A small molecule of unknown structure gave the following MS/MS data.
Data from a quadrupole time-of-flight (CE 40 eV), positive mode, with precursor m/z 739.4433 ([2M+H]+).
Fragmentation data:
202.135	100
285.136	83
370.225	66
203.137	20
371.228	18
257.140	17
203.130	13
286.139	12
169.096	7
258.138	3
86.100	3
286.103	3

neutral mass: 369.2165
precursor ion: C40H55N10O4+
fragments: 370.225 C20H28N5O2+, 285.136 C15H17N4O2+, 202.135 C12H16N3+
formula: C20H27N5O2
rdbe: 10
groups: amide; aniline nitrogen; urea; benzene ring; indole; piperidine; piperazine
smiles: O=C(CNC(=O)N1CCN(c2cccc3[nH]ccc23)CC1)N1CCCCC1
